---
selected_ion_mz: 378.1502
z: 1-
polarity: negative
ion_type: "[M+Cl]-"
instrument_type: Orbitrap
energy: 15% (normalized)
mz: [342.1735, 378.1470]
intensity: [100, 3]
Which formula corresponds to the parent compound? C18H22FN5O
What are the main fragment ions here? 342.1735 C18H21FN5O-
Substructures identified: amide, tertiary amine, benzene ring, piperazine, pyrimidine, aryl fluoride
Proposed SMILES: c1(N2CCN(C)CC2)nc(C)c(NC(=O)c2cccc(F)c2)c(C)n1
Identify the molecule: N-[4,6-dimethyl-2-(4-methylpiperazin-1-yl)pyrimidin-5-yl]-3-fluorobenzamide
